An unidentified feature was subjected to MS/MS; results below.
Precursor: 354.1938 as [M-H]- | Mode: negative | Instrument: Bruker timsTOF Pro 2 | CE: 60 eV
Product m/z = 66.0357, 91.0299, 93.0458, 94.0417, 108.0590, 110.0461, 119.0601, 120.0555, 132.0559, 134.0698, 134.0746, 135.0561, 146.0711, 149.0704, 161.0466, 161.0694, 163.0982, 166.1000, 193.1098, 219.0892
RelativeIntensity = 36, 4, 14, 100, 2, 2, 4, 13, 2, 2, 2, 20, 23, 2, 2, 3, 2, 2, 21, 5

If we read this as [M-H]-, the neutral should be 354.1938 + 1.0073 = 355.2011 Da.
Taking C19H25N5O2 from the 32 candidates at 10 ppm (+0.7 ppm error, RDBE 10).
The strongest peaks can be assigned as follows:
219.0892 C10H11N4O2-, loss of C9H13N
193.1098 C9H13N4O-, loss of C10H11NO
146.0711 C8H8N3-, loss of C11H16N2O2
135.0561 C7H7N2O-, loss of C12H17N3O
120.0555 C6H6N3-, loss of C13H18N2O2
119.0601 C7H7N2-, loss of C12H17N3O2
94.0417 C4H4N3-, loss of C15H20N2O2
93.0458 C5H5N2-, loss of C14H19N3O2
66.0357 C4H4N-, loss of C15H20N4O2
Substructure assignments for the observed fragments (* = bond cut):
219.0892 *C(=O)NC1CCOCC1Nc1ccncn1
193.1098 *NC1CCOCC1Nc1ccncn1
120.0555 *CC(*)Nc1ccncn1
94.0417 *Nc1ccncn1
Conclusion: 1-cyclopentyl-N-[(3S,4S)-3-[(pyrimidin-4-yl)amino]oxan-4-yl]-1H-pyrrole-2-carboxamide, C19H25N5O2, O=C(NC1CCOCC1Nc1ccncn1)c1cccn1C1CCCC1.
